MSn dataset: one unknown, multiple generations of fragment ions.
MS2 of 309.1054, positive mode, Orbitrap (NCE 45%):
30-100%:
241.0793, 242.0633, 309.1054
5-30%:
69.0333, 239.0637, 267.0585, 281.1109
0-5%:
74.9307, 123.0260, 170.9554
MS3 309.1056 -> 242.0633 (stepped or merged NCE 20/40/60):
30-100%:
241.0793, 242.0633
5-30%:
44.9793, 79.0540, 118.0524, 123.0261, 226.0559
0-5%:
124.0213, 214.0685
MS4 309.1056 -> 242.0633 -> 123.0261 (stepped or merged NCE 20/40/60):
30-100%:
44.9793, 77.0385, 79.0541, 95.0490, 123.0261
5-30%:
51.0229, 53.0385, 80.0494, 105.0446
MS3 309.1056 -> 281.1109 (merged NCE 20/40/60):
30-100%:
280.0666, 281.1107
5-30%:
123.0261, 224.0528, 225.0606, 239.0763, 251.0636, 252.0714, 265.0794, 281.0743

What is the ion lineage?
C18H17N2OS+ -(CO)-> C17H17N2S+
{"adduct": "[M+H]+", "formula": "C18H16N2OS", "smiles": "Cc1ccc2sc(-c3ccc(NC(=O)C4CC4)cc3)nc2c1"}
